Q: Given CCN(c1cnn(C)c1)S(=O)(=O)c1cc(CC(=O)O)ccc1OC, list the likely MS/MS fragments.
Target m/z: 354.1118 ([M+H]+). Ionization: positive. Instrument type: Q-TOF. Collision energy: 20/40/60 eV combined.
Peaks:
large (> 30 %): 110.0716 125.0948 124.0871 354.1120 | medium (5–30 %): 308.1064 83.0608 185.0270 97.0763 | small (≤ 5 %): 69.0455 95.0608 91.0545 96.0561 82.0529 93.0453 290.1498 81.0452 109.0640
CCS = 175.3
